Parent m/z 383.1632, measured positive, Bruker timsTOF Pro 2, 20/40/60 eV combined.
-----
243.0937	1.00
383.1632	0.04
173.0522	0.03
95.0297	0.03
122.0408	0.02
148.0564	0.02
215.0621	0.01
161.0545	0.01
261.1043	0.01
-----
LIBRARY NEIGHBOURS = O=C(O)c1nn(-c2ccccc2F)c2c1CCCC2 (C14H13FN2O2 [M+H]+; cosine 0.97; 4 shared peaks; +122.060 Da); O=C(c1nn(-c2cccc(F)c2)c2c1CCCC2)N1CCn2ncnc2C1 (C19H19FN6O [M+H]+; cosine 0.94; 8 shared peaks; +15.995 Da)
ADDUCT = [M+H]+
CANDIDATE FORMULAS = C19H19FN6O2 (+1.5 ppm), C22H26N2S2 (+5.7 ppm), C14H27F4O5P (+7.1 ppm); 105 CHNOPSFCl formulas within 10 ppm
FORMULA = C19H19FN6O2
GROUPS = amide; benzene ring; pyrazole; aryl fluoride
SMILES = O=C(c1nn(-c2cccc(F)c2)c2c1CCCC2)N1CCn2c(n[nH]c2=O)C1
